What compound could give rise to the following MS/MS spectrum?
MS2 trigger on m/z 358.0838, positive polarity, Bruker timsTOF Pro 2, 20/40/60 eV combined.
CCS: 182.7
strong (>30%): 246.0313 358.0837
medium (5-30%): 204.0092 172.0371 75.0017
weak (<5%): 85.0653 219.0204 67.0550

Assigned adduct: [M+H]+. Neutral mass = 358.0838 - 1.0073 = 357.0765 Da.
Mass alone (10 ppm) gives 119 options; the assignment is C15H14F3N3O2S, error +1.8 ppm, RDBE 9.
Subformula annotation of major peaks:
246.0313 C9H7F3N3S+, loss of C6H8O2
85.0653 C5H9O+, loss of C10H6F3N3OS
Which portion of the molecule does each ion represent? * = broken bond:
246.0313 *Nc1nc(-c2cccc(C(F)(F)F)c2)ns1
85.0653 *C1CCOCC1
The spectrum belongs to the C15H14F3N3O2S compound O=C(Nc1nc(-c2cccc(C(F)(F)F)c2)ns1)C1CCOCC1.
